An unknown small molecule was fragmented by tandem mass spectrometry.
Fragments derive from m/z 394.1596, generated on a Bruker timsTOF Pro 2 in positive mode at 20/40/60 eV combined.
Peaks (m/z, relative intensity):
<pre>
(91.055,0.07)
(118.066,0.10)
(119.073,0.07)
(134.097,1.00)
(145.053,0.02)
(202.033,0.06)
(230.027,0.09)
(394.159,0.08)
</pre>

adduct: [M+H]+
formula: C22H23N3O2S
name: 2-(2,3-dihydro-1-benzofuran-5-yl)-N-{[2-(dimethylamino)phenyl]methyl}-N-methyl-1,3-thiazole-5-carboxamide
smiles: CN(Cc1ccccc1N(C)C)C(=O)c1cnc(-c2ccc3c(c2)CCO3)s1
